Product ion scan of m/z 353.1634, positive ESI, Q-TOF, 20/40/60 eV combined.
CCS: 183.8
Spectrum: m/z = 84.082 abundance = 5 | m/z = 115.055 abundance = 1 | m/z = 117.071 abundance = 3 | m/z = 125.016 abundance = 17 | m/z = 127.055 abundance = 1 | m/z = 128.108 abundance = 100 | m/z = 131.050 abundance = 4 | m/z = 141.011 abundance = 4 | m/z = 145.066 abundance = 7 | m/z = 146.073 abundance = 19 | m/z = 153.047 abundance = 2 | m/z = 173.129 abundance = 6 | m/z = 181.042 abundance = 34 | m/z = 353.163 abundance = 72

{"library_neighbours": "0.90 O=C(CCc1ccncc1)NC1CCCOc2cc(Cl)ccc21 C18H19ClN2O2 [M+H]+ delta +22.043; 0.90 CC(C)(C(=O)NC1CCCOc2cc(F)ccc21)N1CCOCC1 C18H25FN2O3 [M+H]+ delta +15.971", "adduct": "[M+H]+", "formula": "C18H25ClN2O3", "fragments": "181.042 C10H10ClO+, 173.129 C8H17N2O2+, 145.066 C10H9O+, 128.108 C7H14NO+, 125.016 C7H6Cl+", "smiles": "C1CCC(NC(=O)C(C)(C)N2CCOCC2)c2ccc(Cl)cc2O1"}
